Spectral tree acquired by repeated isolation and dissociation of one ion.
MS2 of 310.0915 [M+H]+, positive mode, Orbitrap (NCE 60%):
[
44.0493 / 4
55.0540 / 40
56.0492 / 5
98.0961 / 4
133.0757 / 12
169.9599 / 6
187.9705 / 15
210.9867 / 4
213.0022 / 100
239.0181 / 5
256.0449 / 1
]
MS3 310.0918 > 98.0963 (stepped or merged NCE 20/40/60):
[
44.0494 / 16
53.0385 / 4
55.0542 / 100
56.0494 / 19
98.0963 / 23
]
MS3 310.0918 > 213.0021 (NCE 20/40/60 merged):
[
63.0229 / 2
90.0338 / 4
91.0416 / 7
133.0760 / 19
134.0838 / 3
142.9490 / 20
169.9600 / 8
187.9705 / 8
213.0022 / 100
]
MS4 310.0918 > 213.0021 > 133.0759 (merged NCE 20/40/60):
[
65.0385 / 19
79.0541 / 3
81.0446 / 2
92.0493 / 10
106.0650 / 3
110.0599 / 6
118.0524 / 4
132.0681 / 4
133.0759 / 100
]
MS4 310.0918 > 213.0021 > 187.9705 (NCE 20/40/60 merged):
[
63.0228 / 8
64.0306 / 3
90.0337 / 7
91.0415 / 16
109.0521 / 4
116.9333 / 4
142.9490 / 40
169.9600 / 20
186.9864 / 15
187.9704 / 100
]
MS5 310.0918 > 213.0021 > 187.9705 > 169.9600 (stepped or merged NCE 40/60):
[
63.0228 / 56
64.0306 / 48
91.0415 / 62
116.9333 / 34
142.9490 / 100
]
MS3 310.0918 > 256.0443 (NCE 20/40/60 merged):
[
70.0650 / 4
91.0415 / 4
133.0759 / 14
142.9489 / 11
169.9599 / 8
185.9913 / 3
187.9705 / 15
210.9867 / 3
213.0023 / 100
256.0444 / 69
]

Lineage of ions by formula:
C14H21BrN3+ -(C8H9BrN2)-> C6H12N+
C14H21BrN3+ -(C6H11N)-> C8H10BrN2+ -(BrH)-> C8H9N2+
C14H21BrN3+ -(C4H6)-> C10H15BrN3+
{"formula": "C14H20BrN3", "smiles": "n1c(N2CCN(CC3CC3)CC2)ccc(Br)c1C"}
